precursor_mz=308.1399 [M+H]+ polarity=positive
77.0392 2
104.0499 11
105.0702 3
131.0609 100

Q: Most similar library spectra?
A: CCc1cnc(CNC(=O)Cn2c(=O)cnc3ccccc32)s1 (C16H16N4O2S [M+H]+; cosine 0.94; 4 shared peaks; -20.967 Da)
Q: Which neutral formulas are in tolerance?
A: C18H17N3O2 (+1.8 ppm), C15H18FN3O3 (-1.9 ppm), C8H18FN9OS (-4.2 ppm), C13H18ClN7 (+4.6 ppm); 31 CHNOPSFCl formulas within 10 ppm
Q: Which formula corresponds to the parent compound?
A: C18H17N3O2
Q: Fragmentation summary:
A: 131.0609 C8H7N2+, 104.0499 C7H6N+
Q: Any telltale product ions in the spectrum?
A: 77.0392 = phenyl
Q: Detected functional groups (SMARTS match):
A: amide; benzene ring; pyridine
Q: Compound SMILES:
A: Cc1ccc2c(c1)C(NC(=O)Cc1c[nH]c3ncccc13)CO2
Q: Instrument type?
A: Bruker timsTOF Pro 2
Q: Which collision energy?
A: 60 eV
Q: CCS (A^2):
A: 184.3
